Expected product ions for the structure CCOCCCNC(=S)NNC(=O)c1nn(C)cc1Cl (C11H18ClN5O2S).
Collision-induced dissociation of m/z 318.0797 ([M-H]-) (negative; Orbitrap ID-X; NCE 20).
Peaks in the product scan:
- tall (above 30% of base peak): 173.023 318.079 [C11H17ClN5O2S-]
- medium (5-30%): 159.059 214.979 [C6H4ClN4OS-] 284.091
- short (below 5%): 71.978 [CN2S-]
